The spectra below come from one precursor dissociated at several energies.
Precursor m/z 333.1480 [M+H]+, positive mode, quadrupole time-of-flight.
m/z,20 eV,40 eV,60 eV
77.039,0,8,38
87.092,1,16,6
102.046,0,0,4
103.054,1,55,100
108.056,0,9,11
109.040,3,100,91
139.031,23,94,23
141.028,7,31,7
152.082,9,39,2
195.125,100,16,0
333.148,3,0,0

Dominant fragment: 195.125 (C9H15N4O+) at low energy, 103.054 (C8H7+) at high energy.
1. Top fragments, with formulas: 195.125 C9H15N4O+, 152.082 C7H10N3O+, 139.031 C8H8Cl+, 109.040 C5H5N2O+, 108.056 C5H6N3+, 103.054 C8H7+, 87.092 C4H11N2+, 77.039 C6H5+
2. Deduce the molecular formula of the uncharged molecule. C17H21ClN4O
3. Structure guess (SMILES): Cc1cc(C(=O)N2CCN(C(C)c3ccc(Cl)cc3)CC2)[nH]n1
